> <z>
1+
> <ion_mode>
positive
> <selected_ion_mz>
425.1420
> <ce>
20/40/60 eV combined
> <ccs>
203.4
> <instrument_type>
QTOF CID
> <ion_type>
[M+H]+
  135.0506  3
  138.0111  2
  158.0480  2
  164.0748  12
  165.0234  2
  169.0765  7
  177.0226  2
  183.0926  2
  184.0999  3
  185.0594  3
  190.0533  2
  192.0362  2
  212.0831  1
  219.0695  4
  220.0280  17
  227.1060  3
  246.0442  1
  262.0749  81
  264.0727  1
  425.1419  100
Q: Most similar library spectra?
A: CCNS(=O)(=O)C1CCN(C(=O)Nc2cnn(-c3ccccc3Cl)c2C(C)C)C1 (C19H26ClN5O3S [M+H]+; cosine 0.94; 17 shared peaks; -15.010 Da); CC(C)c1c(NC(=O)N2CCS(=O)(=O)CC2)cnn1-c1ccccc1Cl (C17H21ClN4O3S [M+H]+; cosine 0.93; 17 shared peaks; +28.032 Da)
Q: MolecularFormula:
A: C19H25ClN4O3S
Q: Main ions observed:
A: 262.0749 C13H13ClN3O+; 220.0280 C10H7ClN3O+; 164.0748 C6H14NO2S+
Q: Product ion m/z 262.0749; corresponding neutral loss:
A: C6H13NO2S
Q: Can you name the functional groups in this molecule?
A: sulfone, urea, benzene ring, pyrazole, aryl chloride
Q: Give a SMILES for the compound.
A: C1CN(C(=O)Nc2cnn(-c3ccc(Cl)cc3)c2C(C)C)CC(C)CS1(=O)=O
